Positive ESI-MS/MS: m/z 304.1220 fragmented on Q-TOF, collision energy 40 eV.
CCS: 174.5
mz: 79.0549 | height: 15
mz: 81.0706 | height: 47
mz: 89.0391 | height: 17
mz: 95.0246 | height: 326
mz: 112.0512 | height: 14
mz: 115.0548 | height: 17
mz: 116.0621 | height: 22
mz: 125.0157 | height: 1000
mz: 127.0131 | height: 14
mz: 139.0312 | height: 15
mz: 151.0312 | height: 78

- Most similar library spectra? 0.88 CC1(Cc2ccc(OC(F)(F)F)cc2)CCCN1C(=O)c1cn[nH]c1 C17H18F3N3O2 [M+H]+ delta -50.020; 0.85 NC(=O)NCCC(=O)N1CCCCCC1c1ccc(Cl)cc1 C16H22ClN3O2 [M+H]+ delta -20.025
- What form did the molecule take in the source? [M+H]+
- Mass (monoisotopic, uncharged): 303.1138
- Neutral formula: C16H18ClN3O
- Give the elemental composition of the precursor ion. C16H19ClN3O+
- Assign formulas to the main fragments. 151.0312 C9H8Cl+; 125.0157 C7H6Cl+; 95.0246 C4H3N2O+; 81.0706 C6H9+
- Any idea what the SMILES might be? O=C(NC(c1cccc(Cl)c1)C1CCCC1)c1cc[nH]n1
